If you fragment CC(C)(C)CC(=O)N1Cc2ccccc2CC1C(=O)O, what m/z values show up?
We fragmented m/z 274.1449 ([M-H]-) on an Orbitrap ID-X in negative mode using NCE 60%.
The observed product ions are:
intense, > 30 %: 41.998 97.065 105.070 130.066 176.071 | moderate, 5–30 %: 72.009 114.092 115.055
